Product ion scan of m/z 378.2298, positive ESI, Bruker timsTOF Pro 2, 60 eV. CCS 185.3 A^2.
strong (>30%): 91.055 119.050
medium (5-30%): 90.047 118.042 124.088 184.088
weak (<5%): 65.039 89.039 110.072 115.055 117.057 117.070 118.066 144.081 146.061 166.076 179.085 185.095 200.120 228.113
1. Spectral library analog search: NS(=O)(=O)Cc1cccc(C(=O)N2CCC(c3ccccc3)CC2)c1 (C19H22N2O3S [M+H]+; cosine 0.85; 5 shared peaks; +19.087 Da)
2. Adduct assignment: [M+H]+
3. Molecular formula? C22H27N5O
4. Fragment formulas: 124.088 C6H10N3+; 119.050 C8H7O+; 91.055 C7H7+
5. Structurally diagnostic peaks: 91.055 = benzyl/tropylium
6. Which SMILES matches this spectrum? CC(CNC(=O)c1cccc(CN(C)Cc2ccccc2)c1)c1nncn1C
